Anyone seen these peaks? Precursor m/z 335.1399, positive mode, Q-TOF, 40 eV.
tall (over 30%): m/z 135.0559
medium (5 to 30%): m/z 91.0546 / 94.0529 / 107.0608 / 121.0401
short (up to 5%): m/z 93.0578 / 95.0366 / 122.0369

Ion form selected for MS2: [M+H]+
Precursor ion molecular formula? C20H19N2O3+
Peak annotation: 135.0559 C7H7N2O+; 121.0401 C6H5N2O+; 107.0608 C6H7N2+; 94.0529 C5H6N2+; 91.0546 C7H7+
From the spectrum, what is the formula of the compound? C20H18N2O3
Resolved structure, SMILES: O=C(COc1ccc(OCc2ccccc2)cc1)Nc1cccnc1
What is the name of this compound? 2-[4-(benzyloxy)phenoxy]-N-(pyridin-3-yl)acetamide
